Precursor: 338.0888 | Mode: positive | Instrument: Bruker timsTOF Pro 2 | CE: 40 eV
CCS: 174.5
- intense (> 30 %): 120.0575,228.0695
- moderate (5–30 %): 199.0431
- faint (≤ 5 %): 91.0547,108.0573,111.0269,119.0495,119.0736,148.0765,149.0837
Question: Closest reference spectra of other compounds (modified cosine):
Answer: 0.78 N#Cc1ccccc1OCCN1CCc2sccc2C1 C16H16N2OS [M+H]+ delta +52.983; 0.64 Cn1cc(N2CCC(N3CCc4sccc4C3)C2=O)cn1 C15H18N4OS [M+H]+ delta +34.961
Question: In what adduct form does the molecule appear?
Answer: [M+H]+
Question: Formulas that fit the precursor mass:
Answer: C10H18F3NO6S (+2.5 ppm), C16H19NO3S2 (+2.6 ppm), C13H21Cl2N3OS (+9.7 ppm); 80 CHNOPSFCl formulas within 10 ppm
Question: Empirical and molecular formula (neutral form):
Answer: C16H19NO3S2
Question: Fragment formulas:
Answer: 228.0695 C10H14NO3S+; 199.0431 C9H11O3S+; 120.0575 C8H8O+
Question: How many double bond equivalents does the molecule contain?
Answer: 8
Question: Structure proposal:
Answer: CS(=O)(=O)c1cccc(OCCN2CCc3sccc3C2)c1
Question: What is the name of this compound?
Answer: 5-[2-(3-methanesulfonylphenoxy)ethyl]-4H,5H,6H,7H-thieno[3,2-c]pyridine
